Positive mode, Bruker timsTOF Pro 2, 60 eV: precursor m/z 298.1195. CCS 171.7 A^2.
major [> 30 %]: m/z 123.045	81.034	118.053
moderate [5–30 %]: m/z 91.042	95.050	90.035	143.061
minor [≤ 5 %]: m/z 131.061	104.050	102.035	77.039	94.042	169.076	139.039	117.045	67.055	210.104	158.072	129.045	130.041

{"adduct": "[M+H]+", "neutral_mass": "297.1113", "candidate_formulas": "C11H18F3N3OS (-0.1 ppm), C8H17ClFN7O2 (+2.0 ppm), C16H15N3O3 (+3.0 ppm), C16H15F4N (-6.2 ppm); 31 CHNOPSFCl formulas within 10 ppm", "formula": "C16H15N3O3", "fragments": "118.053 C7H6N2+, 91.042 C6H5N+, 81.034 C5H5O+", "diagnostic_ions": "77.039 = phenyl", "smiles": "CC(=O)Nc1ccccc1-c1noc(-c2cc(C)oc2C)n1", "name": "N-{2-[5-(2,5-dimethylfuran-3-yl)-1,2,4-oxadiazol-3-yl]phenyl}acetamide"}
